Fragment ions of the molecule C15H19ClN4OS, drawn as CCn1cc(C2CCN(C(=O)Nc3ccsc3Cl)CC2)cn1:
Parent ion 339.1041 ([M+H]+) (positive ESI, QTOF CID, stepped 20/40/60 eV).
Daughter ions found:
Dominant, >30% | 109.077	178.098	206.129	339.105
Intermediate, 5-30% | 81.046	121.077	135.092	149.108	161.108	163.124	180.150
Minor, <5% | 84.082
Ion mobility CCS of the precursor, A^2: 168.9
